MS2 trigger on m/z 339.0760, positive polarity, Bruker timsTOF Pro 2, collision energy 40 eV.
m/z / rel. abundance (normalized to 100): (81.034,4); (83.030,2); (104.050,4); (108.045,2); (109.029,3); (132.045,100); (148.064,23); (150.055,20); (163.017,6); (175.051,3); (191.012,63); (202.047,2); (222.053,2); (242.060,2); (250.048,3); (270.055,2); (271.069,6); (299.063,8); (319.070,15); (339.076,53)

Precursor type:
[M+H]+
The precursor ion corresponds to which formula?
C16H11F4N2O2+
Which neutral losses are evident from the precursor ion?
FH (hydrogen fluoride) to 319.070
Neutral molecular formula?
C16H10F4N2O2
Which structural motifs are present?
amide; benzene ring; trifluoromethyl; aryl fluoride
Annotation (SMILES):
Cc1nc2ccc(NC(=O)c3ccc(F)cc3C(F)(F)F)cc2o1
